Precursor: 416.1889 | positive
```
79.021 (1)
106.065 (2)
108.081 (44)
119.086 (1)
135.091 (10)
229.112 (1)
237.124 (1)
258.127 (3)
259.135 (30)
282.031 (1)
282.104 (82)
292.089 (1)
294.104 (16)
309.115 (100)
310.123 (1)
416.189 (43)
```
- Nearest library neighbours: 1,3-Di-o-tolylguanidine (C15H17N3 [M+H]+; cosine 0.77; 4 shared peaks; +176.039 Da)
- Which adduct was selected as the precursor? [M+H]+
- What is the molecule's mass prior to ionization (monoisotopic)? 415.1815
- Molecular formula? C26H26ClN3
- Exercise: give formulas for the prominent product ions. 309.115 C19H18ClN2+; 294.104 C19H17ClN+; 282.104 C18H17ClN+; 259.135 C19H17N+; 135.091 C8H11N2+; 108.081 C7H10N+
- Structural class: Benzocycloheptapyridines
- What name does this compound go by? Rupatadine
- Propose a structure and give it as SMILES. C1CN(Cc2cncc(C)c2)CCC1=C1c2ccc(Cl)cc2CCc2cccnc21
- Instrument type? Orbitrap ID-X
- CE: NCE 20%
